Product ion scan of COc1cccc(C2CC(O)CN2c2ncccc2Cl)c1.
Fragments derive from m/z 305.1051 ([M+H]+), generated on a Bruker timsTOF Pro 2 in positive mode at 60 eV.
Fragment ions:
strong (>30%): 111.995 [C5H3ClN+] 114.011 [C5H5ClN+] 115.055 [C9H7+] 116.063 [C9H8+] 127.055 [C10H7+] 128.014 144.058 153.022 [C7H6ClN2+]
medium (5-30%): 118.053 [C7H6N2+] 128.062 [C10H8+] 129.022 [C5H6ClN2+] 141.022 [C6H6ClN2+]
